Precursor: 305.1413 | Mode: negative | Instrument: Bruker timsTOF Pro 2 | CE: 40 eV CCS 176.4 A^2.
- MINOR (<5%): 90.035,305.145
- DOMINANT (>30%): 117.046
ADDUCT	[M-H]-
FORMULA	C18H18N4O
PRECURSOR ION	C18H17N4O-
FRAGMENTS	117.046 C7H5N2-
SMILES	O=C(Nc1ccccc1N1CCCC1)c1[nH]nc2ccccc12
